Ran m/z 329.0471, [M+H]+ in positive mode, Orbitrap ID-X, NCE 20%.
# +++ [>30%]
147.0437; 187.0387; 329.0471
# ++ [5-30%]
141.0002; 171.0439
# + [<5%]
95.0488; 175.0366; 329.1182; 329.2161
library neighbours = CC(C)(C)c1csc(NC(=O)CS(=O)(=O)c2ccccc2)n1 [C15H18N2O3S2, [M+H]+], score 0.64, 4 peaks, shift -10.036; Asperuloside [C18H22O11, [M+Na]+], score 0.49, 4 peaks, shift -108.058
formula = C17H12O5S
fragments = 187.0387 C11H7O3+; 147.0437 C9H7O2+; 141.0002 C6H5O2S+
class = Coumarins and derivatives
smiles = O=C(CS(=O)(=O)c1ccccc1)c1cc2ccccc2oc1=O
